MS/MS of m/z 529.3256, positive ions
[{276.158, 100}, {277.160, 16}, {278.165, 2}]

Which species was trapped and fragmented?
[2M+Na]+
exact_mass_neutral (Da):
253.1678
Suggest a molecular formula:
C14H23NO3
Which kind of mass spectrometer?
Bruker timsTOF Pro 2
Which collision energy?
20 eV
Collision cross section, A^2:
230.0
